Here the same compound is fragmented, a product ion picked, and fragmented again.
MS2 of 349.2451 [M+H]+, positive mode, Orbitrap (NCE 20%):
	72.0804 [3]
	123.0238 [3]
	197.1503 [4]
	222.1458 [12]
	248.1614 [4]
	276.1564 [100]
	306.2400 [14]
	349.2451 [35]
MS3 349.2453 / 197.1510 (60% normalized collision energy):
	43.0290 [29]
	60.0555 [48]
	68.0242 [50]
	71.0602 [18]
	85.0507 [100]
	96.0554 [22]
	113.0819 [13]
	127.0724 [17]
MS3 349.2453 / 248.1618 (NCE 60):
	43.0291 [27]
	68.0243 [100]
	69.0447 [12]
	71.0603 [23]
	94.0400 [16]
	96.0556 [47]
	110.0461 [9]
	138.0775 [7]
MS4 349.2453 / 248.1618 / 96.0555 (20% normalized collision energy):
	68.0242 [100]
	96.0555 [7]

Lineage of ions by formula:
C16H29N8O+, minus C8H12N2O gives C8H17N6+
C16H29N8O+, minus C5H11NO gives C11H18N7+
{"formula": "C16H28N8O", "smiles": "CCNc1nc(NC(C)C)nc(N(C#N)C(C)C(=O)N(CC)CC)n1"}
